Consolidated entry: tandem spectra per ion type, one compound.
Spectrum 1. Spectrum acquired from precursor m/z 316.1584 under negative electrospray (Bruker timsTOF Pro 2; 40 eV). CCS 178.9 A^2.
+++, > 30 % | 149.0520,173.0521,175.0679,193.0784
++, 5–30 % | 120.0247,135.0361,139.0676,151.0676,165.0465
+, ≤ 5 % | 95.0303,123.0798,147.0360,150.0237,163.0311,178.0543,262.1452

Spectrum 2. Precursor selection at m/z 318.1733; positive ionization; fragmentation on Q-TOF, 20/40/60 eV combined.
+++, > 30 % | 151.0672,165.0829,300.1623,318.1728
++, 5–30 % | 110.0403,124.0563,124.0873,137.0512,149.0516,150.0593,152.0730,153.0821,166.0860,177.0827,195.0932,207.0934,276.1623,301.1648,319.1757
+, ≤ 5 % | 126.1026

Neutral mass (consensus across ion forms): 317.1657 from 316.1584 as [M-H]-; 317.1660 from 318.1733 as [M+H]+
{"formula": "C16H20FN5O", "fragments": "from the [M-H]- precursor, 193.0784 C10H10FN2O-, 175.0679 C10H8FN2-, 173.0521 C10H6FN2-, 165.0465 C8H6FN2O-, 149.0520 C8H6FN2-", "smiles": "CC(C)c1nc(CN2CCC(=O)N(C)c3cc(F)ccc32)n[nH]1"}
